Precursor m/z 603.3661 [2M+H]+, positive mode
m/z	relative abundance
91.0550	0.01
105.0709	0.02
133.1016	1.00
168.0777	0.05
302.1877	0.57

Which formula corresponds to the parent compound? C17H23N3O2
Detected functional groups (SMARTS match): lactam; tertiary amine; benzene ring; piperazine
Which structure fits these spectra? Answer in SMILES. CCCc1cccc(CN2CCN3C(=O)C(=O)NCC3C2)c1
Name: 8-[(3-propylphenyl)methyl]-octahydro-1H-[1,4]diazino[1,2-a]pyrazine-3,4-dione
MS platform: Bruker timsTOF Pro 2
Which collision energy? 40 eV
CCS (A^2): 258.6
